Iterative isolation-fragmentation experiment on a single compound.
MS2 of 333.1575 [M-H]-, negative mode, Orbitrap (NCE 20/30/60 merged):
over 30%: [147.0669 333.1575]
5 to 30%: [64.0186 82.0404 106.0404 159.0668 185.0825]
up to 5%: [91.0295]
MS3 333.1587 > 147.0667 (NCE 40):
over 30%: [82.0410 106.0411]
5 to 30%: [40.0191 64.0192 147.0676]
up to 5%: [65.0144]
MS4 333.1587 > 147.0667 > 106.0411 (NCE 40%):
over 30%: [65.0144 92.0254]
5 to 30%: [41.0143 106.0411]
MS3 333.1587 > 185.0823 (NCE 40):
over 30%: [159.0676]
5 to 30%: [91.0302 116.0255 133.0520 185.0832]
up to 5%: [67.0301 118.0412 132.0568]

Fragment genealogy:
C17H17N8- -(C10H10N4)-> C7H7N4- -(C2H3N)-> C5H4N3-
C17H17N8- -(C7H8N4)-> C10H9N4-
Chemical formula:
C17H18N8
What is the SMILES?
Cc1cc(N2CCN(c3ncnc4cc[nH]c34)CC2)n2nccc2n1
